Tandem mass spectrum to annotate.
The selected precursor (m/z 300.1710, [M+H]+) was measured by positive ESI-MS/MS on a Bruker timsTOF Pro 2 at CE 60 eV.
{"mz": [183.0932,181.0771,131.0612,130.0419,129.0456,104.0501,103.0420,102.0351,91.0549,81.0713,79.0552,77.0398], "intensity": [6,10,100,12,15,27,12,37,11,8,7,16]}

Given [M+H]+, one obtains M = 300.1710 - 1.0073 = 299.1637 Da.
How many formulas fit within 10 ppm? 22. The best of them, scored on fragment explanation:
C10H21N9S -1.1 ppm, 84%
C17H21N3O2 +1.2 ppm, 100%
C14H22FN3O3 -2.7 ppm, 50%
C10H18FN9O +6.3 ppm, 94%
C15H20F3N3 +9.3 ppm, 84%
Since C17H21N3O2 explains more fragment intensity than any rival, it was chosen (+1.2 ppm, RDBE 9).
Consistent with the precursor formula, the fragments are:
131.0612 C8H7N2+, loss of C9H15NO2
129.0456 C8H5N2+, loss of C9H17NO2
104.0501 C7H6N+, loss of C10H16N2O2
102.0351 C7H4N+, loss of C10H18N2O2
77.0398 C6H5+, loss of C11H17N3O2; phenyl
Matched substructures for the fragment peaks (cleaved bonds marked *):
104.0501 *c1ccc(C#N)cc1
102.0351 *c1ccc(C#N)cc1
77.0398 *c1ccc(*)cc1
Best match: (2R,3S)-2-[1-(4-cyanophenyl)piperidin-4-yl]oxolane-3-carboxamide (C17H21N3O2), SMILES N#Cc1ccc(N2CCC(C3OCCC3C(N)=O)CC2)cc1
